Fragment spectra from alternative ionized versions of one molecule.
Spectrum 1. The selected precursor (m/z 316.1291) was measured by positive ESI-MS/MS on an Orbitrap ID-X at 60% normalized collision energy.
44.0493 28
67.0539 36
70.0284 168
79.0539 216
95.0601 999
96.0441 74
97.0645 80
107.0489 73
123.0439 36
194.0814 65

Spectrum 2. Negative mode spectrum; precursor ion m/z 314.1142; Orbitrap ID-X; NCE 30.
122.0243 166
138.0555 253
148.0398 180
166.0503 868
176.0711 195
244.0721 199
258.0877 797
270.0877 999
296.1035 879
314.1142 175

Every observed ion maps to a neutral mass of 315.1218 from 316.1291 as [M+H]+; 315.1215 from 314.1142 as [M-H]-.
1. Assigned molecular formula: C16H17N3O4
2. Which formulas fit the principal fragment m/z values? from the [M-H]- precursor, 296.1035 C16H14N3O3-; 270.0877 C14H12N3O3-; 258.0877 C13H12N3O3-; 166.0503 C8H8NO3-; 138.0555 C7H8NO2-
3. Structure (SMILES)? CC(C(=O)Nc1ccncc1)N1C(=O)C2C3CCC(O3)C2C1=O
